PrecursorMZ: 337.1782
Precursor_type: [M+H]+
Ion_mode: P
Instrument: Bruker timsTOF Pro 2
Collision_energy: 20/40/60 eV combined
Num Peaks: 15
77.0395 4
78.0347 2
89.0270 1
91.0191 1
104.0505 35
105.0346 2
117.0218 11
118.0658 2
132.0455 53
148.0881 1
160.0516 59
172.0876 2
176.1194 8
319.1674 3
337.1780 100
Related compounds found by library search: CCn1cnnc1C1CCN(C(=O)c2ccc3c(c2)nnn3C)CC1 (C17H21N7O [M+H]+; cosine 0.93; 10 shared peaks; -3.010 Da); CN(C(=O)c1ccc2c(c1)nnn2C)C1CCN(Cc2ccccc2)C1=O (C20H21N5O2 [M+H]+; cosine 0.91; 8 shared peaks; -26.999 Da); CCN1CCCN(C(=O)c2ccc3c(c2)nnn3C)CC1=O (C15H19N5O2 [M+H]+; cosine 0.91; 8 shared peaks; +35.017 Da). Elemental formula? C18H20N6O. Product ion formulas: 319.1674 C18H19N6+, 176.1194 C10H14N3+, 160.0516 C8H6N3O+, 104.0505 C7H6N+, 77.0395 C6H5+. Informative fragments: 105.0346 = benzoyl, 77.0395 = phenyl. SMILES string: O=C(Nc1cccnc1N1CCCCC1)c1ccc2c(c1)nnn2C.
